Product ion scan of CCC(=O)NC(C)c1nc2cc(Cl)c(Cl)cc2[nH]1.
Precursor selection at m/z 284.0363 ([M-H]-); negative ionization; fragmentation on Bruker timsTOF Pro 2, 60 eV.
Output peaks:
210.9842 100 C9H5Cl2N2-
175.0070 69 C9H4ClN2-
184.9680 25 C7H3Cl2N2-
113.0139 22 C7HN2-
148.9904 20 C7H2ClN2-
177.0101 17
121.9793 15
140.0253 11
CCS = 164.6
